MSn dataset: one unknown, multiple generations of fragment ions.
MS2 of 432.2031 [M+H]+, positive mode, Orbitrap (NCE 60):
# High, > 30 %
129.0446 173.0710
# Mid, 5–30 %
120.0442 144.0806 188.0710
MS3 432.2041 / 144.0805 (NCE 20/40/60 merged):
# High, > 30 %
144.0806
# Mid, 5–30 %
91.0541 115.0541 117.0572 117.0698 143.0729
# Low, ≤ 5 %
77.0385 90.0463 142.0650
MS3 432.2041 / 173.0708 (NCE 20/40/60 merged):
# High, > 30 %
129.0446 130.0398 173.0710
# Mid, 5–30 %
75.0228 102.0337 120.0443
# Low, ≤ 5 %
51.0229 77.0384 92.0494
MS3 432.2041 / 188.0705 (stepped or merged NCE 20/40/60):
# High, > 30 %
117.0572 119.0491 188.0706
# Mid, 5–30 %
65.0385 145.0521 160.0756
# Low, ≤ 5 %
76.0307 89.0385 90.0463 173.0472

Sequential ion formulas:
C24H26N5O3+, minus C14H16N4O3 gives C10H10N+
C24H26N5O3+, minus C14H17N3O2 gives C10H9N2O+
formula: C24H25N5O3
smiles: CC(NC(=O)C(C)n1cnc2ccccc2c1=O)C(=O)NCCc1c[nH]c2ccccc12
name: (2S)-N-[2-(1H-indol-3-yl)ethyl]-2-[2-(4-oxoquinazolin-3-yl)propanoylamino]propanamide
